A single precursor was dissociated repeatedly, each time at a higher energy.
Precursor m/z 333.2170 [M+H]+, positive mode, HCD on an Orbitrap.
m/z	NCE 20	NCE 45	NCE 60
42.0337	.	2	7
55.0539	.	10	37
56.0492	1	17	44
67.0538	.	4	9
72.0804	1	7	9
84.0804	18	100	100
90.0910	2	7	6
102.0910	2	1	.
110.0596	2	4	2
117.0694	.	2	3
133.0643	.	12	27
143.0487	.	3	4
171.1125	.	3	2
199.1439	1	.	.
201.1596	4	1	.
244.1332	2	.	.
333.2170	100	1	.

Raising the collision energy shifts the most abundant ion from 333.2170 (C19H29N2O3+) to 84.0804 (C5H10N+).
{"formula": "C19H28N2O3", "smiles": "CN(CCCO)C1CCN(C(=O)C2(O)Cc3ccccc3C2)CC1"}
